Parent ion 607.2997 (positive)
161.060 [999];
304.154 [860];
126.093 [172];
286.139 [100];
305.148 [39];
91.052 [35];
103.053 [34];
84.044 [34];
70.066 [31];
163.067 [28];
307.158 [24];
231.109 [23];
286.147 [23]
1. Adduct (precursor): [2M+H]+
2. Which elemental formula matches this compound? C17H21NO4
3. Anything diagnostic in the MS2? 91.052 = benzyl/tropylium
4. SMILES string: CC(CN(C(=O)c1ccc2c(c1)CCOC2)C1CC1)C(=O)O
5. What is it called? 3-[N-cyclopropyl-1-(3,4-dihydro-1H-2-benzopyran-6-yl)formamido]-2-methylpropanoic acid
6. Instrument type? Bruker timsTOF Pro 2
7. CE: 20/40/60 eV combined
8. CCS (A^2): 239.1
